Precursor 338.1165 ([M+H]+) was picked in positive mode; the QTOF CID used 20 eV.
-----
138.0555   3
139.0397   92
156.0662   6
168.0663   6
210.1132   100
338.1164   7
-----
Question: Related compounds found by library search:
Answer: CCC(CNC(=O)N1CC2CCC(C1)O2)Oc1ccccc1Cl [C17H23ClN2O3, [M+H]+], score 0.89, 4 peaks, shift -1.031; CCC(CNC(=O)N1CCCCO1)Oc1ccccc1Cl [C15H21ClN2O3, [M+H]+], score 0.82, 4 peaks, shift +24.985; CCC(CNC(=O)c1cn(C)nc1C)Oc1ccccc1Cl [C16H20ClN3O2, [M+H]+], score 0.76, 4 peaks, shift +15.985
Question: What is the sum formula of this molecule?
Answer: C17H20ClNO4
Question: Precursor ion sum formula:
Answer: C17H21ClNO4+
Question: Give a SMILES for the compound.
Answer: CCC(CNC(=O)c1oc(CO)cc1C)Oc1ccccc1Cl
